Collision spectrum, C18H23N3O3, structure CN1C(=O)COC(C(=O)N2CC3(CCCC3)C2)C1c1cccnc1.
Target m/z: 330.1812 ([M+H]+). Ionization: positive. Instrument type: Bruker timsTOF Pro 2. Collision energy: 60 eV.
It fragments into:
**medium** 80.0501 [C5H6N+], 145.0772 [C9H9N2+], 116.0501 [C8H6N+], 106.0658 [C7H8N+], 134.0608 [C8H8NO+], 118.0595, 140.0354 [C6H6NO3+]
**strong** 161.0720 [C9H9N2O+], 133.0769 [C8H9N2+], 104.0503 [C7H6N+], 121.0766 [C7H9N2+], 119.0616 [C7H7N2+]
Ion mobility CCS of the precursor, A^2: 188.2
